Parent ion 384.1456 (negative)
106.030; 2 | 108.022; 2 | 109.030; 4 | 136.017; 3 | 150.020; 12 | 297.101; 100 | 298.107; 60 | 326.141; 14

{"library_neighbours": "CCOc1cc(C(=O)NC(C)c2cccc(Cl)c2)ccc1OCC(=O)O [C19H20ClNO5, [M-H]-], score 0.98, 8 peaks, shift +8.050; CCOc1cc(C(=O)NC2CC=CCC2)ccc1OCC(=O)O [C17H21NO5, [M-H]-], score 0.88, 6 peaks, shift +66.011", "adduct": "[M-H]-", "candidate_formulas": "C21H23NO6 (+0.9 ppm), C19H28FNO2S2 (-4.3 ppm), C13H25ClF5N3O2 (-6.9 ppm), C15H27ClF2N3O2P (+8.1 ppm); 87 CHNOPSFCl formulas within 10 ppm", "formula": "C21H23NO6", "fragments": "326.141 C19H20NO4-; 298.107 C17H16NO4-; 297.101 C17H15NO4-", "smiles": "C1(NC(=O)c2ccc(OCC(=O)O)c(OCC)c2)CCCOc2ccccc21", "instrument": "Bruker timsTOF Pro 2", "collision_energy": "40 eV", "ccs": "207.8"}
